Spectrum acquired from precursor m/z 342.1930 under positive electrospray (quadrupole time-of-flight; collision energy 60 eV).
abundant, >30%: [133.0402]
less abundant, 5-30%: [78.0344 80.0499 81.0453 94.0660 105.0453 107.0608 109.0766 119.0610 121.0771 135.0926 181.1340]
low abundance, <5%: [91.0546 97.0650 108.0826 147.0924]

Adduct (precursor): [M+H]+. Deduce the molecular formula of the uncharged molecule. C18H23N5O2. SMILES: CCn1nccc1C1OCCCC1CNC(=O)c1cc(C#N)[nH]c1C.
